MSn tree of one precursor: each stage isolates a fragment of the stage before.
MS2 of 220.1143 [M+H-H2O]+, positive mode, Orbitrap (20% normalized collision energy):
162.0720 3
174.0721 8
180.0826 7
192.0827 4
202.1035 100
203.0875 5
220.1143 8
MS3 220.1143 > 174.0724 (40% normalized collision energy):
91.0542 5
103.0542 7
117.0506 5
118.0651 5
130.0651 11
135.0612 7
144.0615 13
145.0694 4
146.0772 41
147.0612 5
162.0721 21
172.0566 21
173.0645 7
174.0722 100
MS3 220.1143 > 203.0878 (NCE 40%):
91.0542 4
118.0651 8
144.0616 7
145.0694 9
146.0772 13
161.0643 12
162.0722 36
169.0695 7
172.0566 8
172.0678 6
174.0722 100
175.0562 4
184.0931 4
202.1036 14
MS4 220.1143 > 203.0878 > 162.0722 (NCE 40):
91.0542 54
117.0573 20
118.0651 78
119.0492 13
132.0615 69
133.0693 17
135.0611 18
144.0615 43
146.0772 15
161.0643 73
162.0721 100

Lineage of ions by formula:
C11H15BNO3+ -(C2H6O)-> C9H9BNO2+
C11H15BNO3+ -(H3N)-> C11H12BO3+
{"formula": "C11H16BNO4", "smiles": "O(CCCO)c1cccc2c1B(O)OC2CN", "name": "Epetraborole"}
